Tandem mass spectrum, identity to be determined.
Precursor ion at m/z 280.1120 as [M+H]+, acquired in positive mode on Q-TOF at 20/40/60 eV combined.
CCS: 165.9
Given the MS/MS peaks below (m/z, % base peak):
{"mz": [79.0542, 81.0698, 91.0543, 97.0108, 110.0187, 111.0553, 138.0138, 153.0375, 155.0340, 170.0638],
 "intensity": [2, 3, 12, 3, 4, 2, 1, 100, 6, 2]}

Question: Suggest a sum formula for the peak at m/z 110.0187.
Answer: C6H6S+
Question: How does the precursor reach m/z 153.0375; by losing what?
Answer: C5H9N3O
Question: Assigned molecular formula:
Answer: C13H17N3O2S
Question: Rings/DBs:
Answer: 7
Question: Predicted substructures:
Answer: amide, thiophene
Question: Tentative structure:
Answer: CCc1cc(C(=O)NCCc2nc(C)no2)sc1C
